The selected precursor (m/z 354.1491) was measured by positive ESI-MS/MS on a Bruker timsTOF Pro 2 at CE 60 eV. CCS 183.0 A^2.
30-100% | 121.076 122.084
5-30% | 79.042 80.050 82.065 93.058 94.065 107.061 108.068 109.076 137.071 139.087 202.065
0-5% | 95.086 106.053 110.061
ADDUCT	[M+H]+
CANDIDATE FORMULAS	C16H23N3O4S (+2.5 ppm), C17H24NO5P (+7.4 ppm), C13H19N7O5 (-8.3 ppm), C21H23NO2S (-8.9 ppm); 65 CHNOPSFCl formulas within 10 ppm
FORMULA	C16H23N3O4S
FRAGMENTS	122.084 C7H10N2+; 121.076 C7H9N2+; 94.065 C6H8N+
GROUPS	carboxylic acid; sulfonamide; pyridine; pyrrolidine
NAME	1-{[6-(dimethylamino)pyridin-3-yl]sulfonyl}-octahydro-1H-indole-2-carboxylic acid
SMILES	CN(C)c1ccc(S(=O)(=O)N2C(C(=O)O)CC3CCCCC32)cn1
